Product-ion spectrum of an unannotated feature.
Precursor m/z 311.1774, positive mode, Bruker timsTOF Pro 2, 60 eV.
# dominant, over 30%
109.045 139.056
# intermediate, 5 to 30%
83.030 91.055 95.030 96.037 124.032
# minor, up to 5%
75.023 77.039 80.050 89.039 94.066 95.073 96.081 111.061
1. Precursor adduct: [M+H]+
2. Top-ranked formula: C16H23FN2O3
3. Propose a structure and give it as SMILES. CNC(=O)CC1(O)CCCN(Cc2cc(F)cc(OC)c2)C1
